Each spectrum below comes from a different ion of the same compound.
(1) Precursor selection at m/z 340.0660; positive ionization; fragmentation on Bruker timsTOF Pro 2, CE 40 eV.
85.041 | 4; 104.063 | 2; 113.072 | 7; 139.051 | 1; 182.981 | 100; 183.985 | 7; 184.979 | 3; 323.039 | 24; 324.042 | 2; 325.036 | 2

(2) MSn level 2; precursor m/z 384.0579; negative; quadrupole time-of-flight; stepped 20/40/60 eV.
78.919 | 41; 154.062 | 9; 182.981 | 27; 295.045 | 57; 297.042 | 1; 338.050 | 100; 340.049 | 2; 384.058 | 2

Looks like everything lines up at 339.0587 from 340.0660 as [M+H]+, 339.0597 from 384.0579 as [M+HCOO]- neutral.
Q: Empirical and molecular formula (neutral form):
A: C14H18BrN3O2
Q: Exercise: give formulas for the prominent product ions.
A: from the [M+H]+ precursor, 323.039 C14H16BrN2O2+, 182.981 C8H8Br+, 113.072 C5H9N2O+, 85.041 C3H5N2O+
Q: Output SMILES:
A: C1C(NC(=O)Cc2ccc(Br)cc2C)CCN1C(N)=O
